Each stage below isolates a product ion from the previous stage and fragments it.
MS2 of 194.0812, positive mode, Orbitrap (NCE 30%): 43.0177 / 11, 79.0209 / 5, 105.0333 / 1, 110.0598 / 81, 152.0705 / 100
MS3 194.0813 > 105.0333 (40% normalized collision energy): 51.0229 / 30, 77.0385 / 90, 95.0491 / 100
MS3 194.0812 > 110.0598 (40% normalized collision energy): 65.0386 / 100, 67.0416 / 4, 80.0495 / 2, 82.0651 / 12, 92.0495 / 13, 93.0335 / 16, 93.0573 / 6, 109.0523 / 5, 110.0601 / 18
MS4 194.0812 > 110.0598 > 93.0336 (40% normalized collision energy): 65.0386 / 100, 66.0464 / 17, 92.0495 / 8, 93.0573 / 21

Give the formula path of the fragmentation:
C10H12NO3+ -(C3H7NO2)-> C7H5O+
C10H12NO3+ -(C4H4O2)-> C6H8NO+ -(H3N)-> C6H5O+
- Ion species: [M+H]+
- MolecularFormula: C10H11NO3
- Chemical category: Phenol esters
- What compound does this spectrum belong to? Diacetamate
- Suggested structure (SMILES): CC(=O)Nc1ccc(OC(C)=O)cc1
